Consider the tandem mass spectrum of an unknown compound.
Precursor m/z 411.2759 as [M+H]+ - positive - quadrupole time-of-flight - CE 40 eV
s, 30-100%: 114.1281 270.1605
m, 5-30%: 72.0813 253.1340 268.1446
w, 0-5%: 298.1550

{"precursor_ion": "C24H35N4O2+", "formula": "C24H34N4O2", "smiles": "CCCC(NC(C)C)C(=O)N1CCC(c2nccc(-c3ccccc3OC)n2)CC1"}
